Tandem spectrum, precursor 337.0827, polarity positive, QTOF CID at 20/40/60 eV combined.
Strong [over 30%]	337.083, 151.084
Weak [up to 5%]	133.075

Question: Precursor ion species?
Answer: [M+Na]+
Question: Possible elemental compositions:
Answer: C13H18N2O5S (-0.5 ppm), C8H13F3N6O4 (-5.0 ppm), C12H23ClO5S (-6.3 ppm), C15H20FO2PS (+9.3 ppm); 63 CHNOPSFCl formulas within 10 ppm
Question: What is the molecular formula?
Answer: C13H18N2O5S
Question: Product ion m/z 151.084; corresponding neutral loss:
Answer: C7H6O4S
Question: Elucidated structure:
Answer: COc1cccc(O)c1S(=O)(=O)NCCN1CCCC1=O
Question: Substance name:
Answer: 2-hydroxy-6-methoxy-N-[2-(2-oxopyrrolidin-1-yl)ethyl]benzene-1-sulfonamide
